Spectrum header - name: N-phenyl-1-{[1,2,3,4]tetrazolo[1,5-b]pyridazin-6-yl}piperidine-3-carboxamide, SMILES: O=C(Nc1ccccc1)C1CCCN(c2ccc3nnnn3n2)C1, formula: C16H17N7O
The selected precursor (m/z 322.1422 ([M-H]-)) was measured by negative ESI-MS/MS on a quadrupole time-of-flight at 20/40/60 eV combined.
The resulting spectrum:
92.051:100 322.142:89 229.084:75 239.118:19 135.043:8 67.020:5 160.077:4 93.046:3
CCS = 181.9
